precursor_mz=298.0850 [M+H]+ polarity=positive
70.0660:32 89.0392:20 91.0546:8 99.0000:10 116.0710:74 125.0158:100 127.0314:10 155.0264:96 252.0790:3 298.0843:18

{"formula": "C14H16ClNO4", "fragments": "155.0264 C8H8ClO+, 125.0158 C7H6Cl+, 116.0710 C5H10NO2+", "rdbe": "7", "smiles": "COc1cccc(Cl)c1CC(=O)N1CCCC1C(=O)O", "instrument": "Bruker timsTOF Pro 2", "collision_energy": "20/40/60 eV combined", "ccs": "161.6"}
